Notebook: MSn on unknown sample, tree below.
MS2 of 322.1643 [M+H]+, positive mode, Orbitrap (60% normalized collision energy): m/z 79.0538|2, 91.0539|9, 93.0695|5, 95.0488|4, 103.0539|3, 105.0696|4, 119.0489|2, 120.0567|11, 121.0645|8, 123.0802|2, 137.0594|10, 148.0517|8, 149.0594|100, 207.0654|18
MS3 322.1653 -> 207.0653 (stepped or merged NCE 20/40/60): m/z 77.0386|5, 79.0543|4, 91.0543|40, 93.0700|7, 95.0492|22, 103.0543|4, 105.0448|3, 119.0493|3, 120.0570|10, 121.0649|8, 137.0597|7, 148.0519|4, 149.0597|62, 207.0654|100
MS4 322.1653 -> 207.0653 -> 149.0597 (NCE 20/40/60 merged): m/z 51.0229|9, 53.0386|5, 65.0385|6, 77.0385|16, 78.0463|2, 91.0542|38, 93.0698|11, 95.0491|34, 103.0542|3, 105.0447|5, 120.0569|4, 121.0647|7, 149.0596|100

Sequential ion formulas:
C17H24NO5+ -(C6H13NO)-> C11H11O4+ -(C2H2O2)-> C9H9O2+
formula: C17H23NO5
smiles: c1(OCC(=O)O)c(C)cc(C(=O)NC(C)C2CCCO2)cc1C
